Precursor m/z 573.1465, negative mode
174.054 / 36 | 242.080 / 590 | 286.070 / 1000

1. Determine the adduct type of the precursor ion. [2M-H]-
2. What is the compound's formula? C13H12F3NO3
3. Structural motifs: carboxylic acid; amide; benzene ring; trifluoromethyl
4. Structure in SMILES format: Cc1ccc(NC(=O)C2CC2C(=O)O)cc1C(F)(F)F
5. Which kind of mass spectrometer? Bruker timsTOF Pro 2
6. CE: 40 eV
7. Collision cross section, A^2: 226.9
